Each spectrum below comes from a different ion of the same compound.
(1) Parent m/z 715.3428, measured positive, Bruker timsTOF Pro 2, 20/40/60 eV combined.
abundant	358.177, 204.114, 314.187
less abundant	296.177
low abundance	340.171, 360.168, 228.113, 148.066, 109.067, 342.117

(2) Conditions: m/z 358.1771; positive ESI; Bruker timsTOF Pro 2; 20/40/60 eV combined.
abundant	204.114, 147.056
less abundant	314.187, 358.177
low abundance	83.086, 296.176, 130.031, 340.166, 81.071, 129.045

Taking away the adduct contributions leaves 357.1678 from 715.3428 as [2M+H]+; 357.1698 from 358.1771 as [M+H]+.
Q: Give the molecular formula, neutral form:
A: C19H23N3O4
Q: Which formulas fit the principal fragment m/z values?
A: from the [2M+H]+ precursor, 358.177 C19H24N3O4+; 314.187 C18H24N3O2+; 296.177 C18H22N3O+; 204.114 C11H14N3O+
Q: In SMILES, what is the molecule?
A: CCN(Cc1nc2ccccc2c(=O)[nH]1)C(=O)C(C(=O)O)C1CCCC1
